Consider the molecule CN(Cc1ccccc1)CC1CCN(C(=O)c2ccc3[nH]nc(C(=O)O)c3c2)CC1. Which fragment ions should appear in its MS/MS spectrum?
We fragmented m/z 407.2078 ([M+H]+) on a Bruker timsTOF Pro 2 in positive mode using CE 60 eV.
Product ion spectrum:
[
#1 Mz:91.054 | height:1000
#2 Mz:145.040 | height:399
#3 Mz:117.045 | height:313
#4 Mz:189.030 | height:202
#5 Mz:98.097 | height:147
#6 Mz:90.034 | height:93
#7 Mz:171.020 | height:59
#8 Mz:143.024 | height:56
#9 Mz:65.039 | height:28
]
